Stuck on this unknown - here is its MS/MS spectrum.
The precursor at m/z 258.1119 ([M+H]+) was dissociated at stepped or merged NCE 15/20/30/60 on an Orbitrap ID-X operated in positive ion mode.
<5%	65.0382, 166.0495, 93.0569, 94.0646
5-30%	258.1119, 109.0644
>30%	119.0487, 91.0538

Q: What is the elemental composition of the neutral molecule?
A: C15H15NO3
Q: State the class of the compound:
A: Organooxygen compounds / Carbonyl compounds
Q: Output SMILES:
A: Cc1ccc(C(=O)c2ccc(CC(=O)O)n2C)cc1
Q: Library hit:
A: tolmetin
